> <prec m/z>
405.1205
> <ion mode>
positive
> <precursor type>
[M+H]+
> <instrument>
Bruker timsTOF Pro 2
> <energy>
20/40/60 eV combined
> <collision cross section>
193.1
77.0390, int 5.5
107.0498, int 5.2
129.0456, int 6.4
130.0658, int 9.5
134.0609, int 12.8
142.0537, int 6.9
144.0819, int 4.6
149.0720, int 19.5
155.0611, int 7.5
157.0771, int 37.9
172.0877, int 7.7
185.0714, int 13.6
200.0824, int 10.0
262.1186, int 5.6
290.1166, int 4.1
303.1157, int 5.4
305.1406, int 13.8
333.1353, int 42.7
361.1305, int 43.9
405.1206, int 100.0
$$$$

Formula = C21H16N4O5
Smiles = COc1ccc(-c2nn3c(nc2=O)-c2ccccc2N2C(=O)CCC23C(=O)O)cc1
